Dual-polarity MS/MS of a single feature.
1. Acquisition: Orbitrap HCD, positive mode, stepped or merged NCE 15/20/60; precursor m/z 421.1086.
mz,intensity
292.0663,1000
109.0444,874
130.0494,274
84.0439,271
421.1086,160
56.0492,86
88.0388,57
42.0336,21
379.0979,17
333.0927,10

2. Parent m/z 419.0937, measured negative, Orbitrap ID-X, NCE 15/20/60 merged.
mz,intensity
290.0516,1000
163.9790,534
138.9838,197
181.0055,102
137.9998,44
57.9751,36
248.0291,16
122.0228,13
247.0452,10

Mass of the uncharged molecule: 420.1013 from 421.1086 as [M+H]+; 420.1010 from 419.0937 as [M-H]-.
{"formula": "C17H17FN6O4S", "fragments": "from the [M-H]- precursor, 290.0516 C12H9FN5OS-", "smiles": "CC(=O)NC(CSc1nc2c(=O)[nH]c(N)nc2n1Cc1ccc(F)cc1)C(=O)O"}
